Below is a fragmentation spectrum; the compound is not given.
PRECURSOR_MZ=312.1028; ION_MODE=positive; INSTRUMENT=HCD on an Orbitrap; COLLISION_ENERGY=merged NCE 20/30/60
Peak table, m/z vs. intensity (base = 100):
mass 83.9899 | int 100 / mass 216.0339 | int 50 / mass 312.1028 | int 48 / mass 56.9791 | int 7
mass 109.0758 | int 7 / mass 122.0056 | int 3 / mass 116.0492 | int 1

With [M+H]+ as the ion type, we get M = 312.1028 - 1.0073 = 311.0955.
Got 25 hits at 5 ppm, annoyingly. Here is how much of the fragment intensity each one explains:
C14H13N7S +0.7 ppm, 100%
C10H18FN3O5S +1.3 ppm, 98%
C11H14FN7OS -3.0 ppm, 100%
C13H17N3O4S +5.0 ppm, 70%
Candidate C14H13N7S preferred (+0.7 ppm, RDBE 12); candidates such as C11H14FN7OS achieve the same coverage only with more heteroatom kinds.
Explained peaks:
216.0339 C9H6N5S+, loss of C5H8N2
109.0758 C6H9N2+, loss of C8H5N5S
Everything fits Cc1cc(C)n(Cc2nnc3sc(-c4ccncc4)nn23)n1, a C14H13N7S molecule.
